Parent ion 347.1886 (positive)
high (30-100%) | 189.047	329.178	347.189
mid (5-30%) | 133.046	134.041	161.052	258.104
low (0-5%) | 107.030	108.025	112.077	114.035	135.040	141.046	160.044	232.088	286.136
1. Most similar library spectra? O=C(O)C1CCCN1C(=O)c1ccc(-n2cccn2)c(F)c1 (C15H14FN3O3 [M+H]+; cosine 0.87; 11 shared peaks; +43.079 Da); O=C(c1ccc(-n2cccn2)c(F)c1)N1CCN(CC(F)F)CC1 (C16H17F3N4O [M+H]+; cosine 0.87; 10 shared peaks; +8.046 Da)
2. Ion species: [M+H]+
3. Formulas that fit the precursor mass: C18H23FN4O2 (+2.4 ppm), C15H27ClF4N2 (+4.1 ppm), C13H26N6O3S (+7.6 ppm), C16H31N2O2PS (-8.8 ppm); 44 CHNOPSFCl formulas within 10 ppm
4. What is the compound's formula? C18H23FN4O2
5. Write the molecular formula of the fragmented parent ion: C18H24FN4O2+
6. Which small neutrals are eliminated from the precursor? H2O (water) to 329.178
7. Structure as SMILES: n1cccn1-c1ccc(C(=O)N2CCN(CC(C)(C)O)CC2)cc1F
8. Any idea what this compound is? 1-{4-[3-fluoro-4-(1H-pyrazol-1-yl)benzoyl]piperazin-1-yl}-2-methylpropan-2-ol
9. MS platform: Bruker timsTOF Pro 2
10. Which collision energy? stepped 20/40/60 eV
11. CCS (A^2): 190.8
